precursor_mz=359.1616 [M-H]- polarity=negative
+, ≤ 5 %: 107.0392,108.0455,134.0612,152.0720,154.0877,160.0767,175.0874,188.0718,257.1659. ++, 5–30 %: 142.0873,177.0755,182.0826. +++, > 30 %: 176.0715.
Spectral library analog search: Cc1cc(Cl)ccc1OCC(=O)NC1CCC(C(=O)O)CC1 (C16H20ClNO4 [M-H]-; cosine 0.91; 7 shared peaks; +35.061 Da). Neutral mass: 360.1685. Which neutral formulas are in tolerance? C19H24N2O5 (+1.0 ppm), C17H23F3N2O3 (+7.8 ppm), C22H26F2S (-9.6 ppm); 70 CHNOPSFCl formulas within 10 ppm. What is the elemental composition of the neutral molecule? C19H24N2O5. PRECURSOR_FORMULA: C19H23N2O5-. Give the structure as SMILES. c1(N2CCCC2=O)ccc(OCC(=O)NC2(C(=O)O)CCCCC2)cc1. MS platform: Bruker timsTOF Pro 2. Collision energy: 40 eV. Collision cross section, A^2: 193.1.
